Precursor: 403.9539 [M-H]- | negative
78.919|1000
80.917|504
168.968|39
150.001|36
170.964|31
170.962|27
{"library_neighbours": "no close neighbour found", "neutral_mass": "404.9605", "formula": "C16H12BrN3OS2", "precursor_ion": "C16H11BrN3OS2-", "diagnostic_ions": "78.919 = bromide", "smiles": "O=C(Cc1ccc(Br)cc1)Nc1ccc(Sc2nncs2)cc1", "instrument": "Bruker timsTOF Pro 2", "collision_energy": "40 eV", "ccs": "191.3"}
